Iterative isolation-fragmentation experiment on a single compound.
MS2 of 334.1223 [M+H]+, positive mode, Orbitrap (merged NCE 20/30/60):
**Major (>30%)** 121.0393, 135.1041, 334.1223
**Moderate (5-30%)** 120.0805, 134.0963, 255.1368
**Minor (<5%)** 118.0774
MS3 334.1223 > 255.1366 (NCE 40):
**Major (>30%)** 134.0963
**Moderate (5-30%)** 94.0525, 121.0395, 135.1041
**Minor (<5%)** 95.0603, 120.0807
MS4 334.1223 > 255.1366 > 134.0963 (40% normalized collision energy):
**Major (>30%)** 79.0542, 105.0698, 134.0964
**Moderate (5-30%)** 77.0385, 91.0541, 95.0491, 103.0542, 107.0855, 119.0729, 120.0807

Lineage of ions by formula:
C16H20N3O3S+ -(CH3O2S)-> C15H17N3O+ -(C6H5N2O)-> C9H12N+
Q: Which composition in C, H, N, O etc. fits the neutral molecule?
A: C16H19N3O3S
Q: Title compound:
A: 2-[2,5-dimethyl(methylsulfonyl)anilino]-N-(3-pyridinyl)acetamide
Q: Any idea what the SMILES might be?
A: Cc1ccc(C)c(N(CC(=O)Nc2cccnc2)S(C)(=O)=O)c1
